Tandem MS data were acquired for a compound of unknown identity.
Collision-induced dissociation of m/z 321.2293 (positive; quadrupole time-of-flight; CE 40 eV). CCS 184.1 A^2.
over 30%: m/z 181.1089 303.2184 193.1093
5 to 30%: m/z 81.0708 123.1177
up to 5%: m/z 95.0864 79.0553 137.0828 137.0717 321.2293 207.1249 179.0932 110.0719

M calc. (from [M+H]+): 321.2293 - 1.0073 = 320.2220 Da
How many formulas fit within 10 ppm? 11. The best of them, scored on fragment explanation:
C17H28N4O2 +2.5 ppm, 100%
C15H33N2O3P -2.7 ppm, 99%
C16H33ClN2O2 -3.2 ppm, 82%
C16H32O6 +6.7 ppm, 82%
best_formula=C17H28N4O2 ppm_error=+2.5 rdbe=6
What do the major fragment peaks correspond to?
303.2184 C17H27N4O+, loss of water (H2O)
193.1093 C9H13N4O+, loss of C8H16O
181.1089 C8H13N4O+, loss of C9H16O
123.1177 C9H15+, loss of C8H14N4O2
81.0708 C6H9+, loss of C11H20N4O2
For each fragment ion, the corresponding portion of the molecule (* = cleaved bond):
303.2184 *C1(CNc2cc(N3CCOCC3)ncn2)CCCC(C)(C)C1
193.1093 *CNc1cc(N2CCOCC2)ncn1
181.1089 *Nc1cc(N2CCOCC2)ncn1
123.1177 *CC1(*)CCCC(C)(C)C1
Name: 3,3-dimethyl-1-({[6-(morpholin-4-yl)pyrimidin-4-yl]amino}methyl)cyclohexan-1-ol; Formula: C17H28N4O2; SMILES: CC1(C)CCCC(O)(CNc2cc(N3CCOCC3)ncn2)C1
